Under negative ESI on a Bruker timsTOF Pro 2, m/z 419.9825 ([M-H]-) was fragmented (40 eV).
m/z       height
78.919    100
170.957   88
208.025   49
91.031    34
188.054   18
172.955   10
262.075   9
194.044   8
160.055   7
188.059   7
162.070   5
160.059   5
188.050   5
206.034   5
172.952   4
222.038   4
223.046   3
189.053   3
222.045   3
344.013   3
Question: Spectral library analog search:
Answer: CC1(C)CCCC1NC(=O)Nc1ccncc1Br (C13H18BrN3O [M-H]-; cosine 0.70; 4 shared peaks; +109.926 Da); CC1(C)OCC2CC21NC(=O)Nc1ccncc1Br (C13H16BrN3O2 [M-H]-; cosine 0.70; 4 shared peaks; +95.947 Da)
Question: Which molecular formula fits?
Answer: C17H13BrFN3O2S
Question: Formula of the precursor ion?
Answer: C17H12BrFN3O2S-
Question: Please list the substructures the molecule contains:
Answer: amide, benzene ring, pyridine, thiazole, aryl fluoride, aryl bromide
Question: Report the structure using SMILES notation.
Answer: c1cc(-c2c(C)sc(=O)n2CC(=O)Nc2ccncc2Br)ccc1F
